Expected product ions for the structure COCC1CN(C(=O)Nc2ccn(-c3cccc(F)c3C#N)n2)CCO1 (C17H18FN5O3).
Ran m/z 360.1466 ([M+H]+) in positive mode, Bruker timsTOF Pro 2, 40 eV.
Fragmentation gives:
70.0290 9
71.0491 3
72.0805 4
74.0598 7
80.0495 3
82.0645 5
84.0443 3
98.0605 25
100.0760 17
102.0553 50
103.0395 3
114.0549 26
116.0708 18
126.0552 12
128.0716 6
132.1027 14
174.0464 6
186.0458 7
201.0567 4
229.0525 100
Collision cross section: 182.1
